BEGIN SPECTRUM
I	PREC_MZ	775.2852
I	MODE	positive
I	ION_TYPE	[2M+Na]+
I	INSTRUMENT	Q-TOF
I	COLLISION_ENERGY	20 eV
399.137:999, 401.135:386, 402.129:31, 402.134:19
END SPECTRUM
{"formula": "C19H22ClFN4O"}
